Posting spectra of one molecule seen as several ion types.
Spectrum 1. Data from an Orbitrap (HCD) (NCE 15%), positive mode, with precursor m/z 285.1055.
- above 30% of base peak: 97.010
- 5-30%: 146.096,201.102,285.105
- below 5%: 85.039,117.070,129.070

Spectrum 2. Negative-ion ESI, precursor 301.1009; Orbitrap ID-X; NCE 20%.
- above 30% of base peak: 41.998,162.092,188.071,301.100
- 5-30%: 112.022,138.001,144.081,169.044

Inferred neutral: 302.1088 from 285.1055 as [M+H-H2O]+; 302.1082 from 301.1009 as [M-H]-
Formula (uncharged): C16H18N2O2S. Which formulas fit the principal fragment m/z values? from the [M-H]- precursor, 188.071 C11H10NO2-; 162.092 C10H12NO-; 144.081 C10H10N-; 112.022 C5H6NS-; 41.998 CNO-. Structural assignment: O=C(NCc1cccs1)NCC1(O)CCc2ccccc21.
